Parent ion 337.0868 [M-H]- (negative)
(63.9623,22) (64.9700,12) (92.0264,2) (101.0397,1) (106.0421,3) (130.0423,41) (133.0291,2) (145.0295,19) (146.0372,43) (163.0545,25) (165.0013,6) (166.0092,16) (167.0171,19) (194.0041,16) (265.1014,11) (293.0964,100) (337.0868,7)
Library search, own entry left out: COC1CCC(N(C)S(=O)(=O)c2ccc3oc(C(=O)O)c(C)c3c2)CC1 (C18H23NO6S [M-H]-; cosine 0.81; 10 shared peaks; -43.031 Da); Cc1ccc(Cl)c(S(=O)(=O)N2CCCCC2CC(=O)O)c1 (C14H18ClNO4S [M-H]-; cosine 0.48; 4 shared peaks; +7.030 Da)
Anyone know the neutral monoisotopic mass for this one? 338.0936
Neutral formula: C15H18N2O5S
Q: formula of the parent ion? C15H17N2O5S-
Write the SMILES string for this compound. Cc1c(C(=O)O)oc2ccc(S(=O)(=O)N3CCN(C)CC3)cc12
Instrument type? Orbitrap ID-X, MSn scans merged into one pseudo-MS2
Which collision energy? NCE 15/20/40/60 merged
